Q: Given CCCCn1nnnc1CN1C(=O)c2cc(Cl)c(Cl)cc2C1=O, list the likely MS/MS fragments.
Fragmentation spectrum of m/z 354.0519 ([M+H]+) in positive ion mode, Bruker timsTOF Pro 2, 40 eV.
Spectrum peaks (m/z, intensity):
mz = [196.956, 197.951, 200.952, 214.966, 215.962, 227.962]
abundance = [3, 17, 11, 3, 16, 100]
ion = ["", "C8H2Cl2NO+", "C8H3Cl2O2+", "", "C8H4Cl2NO2+", "C9H4Cl2NO2+"]
CCS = 178.5
